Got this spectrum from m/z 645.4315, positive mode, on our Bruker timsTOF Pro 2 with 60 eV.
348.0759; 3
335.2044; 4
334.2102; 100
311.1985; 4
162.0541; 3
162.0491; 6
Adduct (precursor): [2M+Na]+. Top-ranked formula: C16H29N3O3. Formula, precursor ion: C32H58N6NaO6+. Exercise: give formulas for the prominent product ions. 334.2102 C16H29N3NaO3+. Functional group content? amide, lactam, tertiary amine, morpholine. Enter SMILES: CN(CCN1CCOC(C)(C)C1)C(=O)CC1CCCC(=O)N1.
